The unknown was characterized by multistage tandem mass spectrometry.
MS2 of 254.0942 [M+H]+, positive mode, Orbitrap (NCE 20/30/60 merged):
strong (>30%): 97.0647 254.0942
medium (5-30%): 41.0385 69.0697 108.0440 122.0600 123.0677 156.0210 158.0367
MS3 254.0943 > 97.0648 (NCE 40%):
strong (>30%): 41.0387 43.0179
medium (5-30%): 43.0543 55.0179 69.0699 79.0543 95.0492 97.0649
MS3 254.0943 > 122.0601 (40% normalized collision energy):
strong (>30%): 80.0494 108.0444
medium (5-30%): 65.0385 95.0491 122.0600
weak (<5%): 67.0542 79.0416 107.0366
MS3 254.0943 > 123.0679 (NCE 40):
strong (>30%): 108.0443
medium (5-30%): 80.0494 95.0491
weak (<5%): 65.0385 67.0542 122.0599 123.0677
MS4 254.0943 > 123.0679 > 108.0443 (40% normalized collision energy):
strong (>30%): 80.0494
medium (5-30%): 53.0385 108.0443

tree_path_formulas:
C13H17ClNO2+ -(C7H8ClNO)-> C6H9O+
C13H17ClNO2+ -(C6H9ClO)-> C7H8NO+
C13H17ClNO2+ -(C6H8ClO)-> C7H9NO+ -(CH3)-> C6H6NO+
Formula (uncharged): C13H16ClNO2. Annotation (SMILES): COc1ccc(NC(=O)C2CC2(C)C)cc1Cl.
